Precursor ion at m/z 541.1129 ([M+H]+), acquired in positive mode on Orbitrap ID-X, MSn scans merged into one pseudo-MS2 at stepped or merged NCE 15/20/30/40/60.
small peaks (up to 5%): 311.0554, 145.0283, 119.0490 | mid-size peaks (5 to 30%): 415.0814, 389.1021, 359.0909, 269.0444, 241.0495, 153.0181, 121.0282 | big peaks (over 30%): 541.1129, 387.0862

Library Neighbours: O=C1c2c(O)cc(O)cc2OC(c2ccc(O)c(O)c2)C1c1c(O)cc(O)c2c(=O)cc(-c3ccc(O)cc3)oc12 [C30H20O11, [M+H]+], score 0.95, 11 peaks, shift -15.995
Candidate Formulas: C30H20O10 (0.0 ppm), C25H29ClO7S2 (+2.4 ppm), C28H26Cl2N2O3S (+2.8 ppm), C31H19ClF6 (-4.3 ppm); 368 CHNOPSFCl formulas within 5 ppm
Formula: C30H20O10
Precursor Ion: C30H21O10+
Groups: ketone, phenol, benzene ring
Smiles: O=C1c2c(O)cc(O)cc2OC(c2ccc(O)cc2)C1c1c(O)cc(O)c2c(=O)cc(-c3ccc(O)cc3)oc12
Name: Volkensiflavone
Reported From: Garcinia multiflora, Garcinia macrophylla and 22 more
